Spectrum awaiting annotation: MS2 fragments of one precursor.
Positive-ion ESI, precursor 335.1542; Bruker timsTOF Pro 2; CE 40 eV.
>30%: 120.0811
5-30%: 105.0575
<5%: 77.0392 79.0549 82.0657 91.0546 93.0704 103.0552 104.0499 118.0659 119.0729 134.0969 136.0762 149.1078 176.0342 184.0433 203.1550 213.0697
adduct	[M+H]+
fragments	213.0697 C9H13N2O2S+; 184.0433 C8H10NO2S+; 120.0811 C8H10N+; 105.0575 C7H7N+; 79.0549 C6H7+
diagnostic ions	77.0392 = phenyl
formula	C16H22N4O2S
groups	aniline nitrogen, sulfonamide, benzene ring, piperidine, imidazole
smiles	CN(C)c1cccc(S(=O)(=O)N2CCC(n3ccnc3)CC2)c1
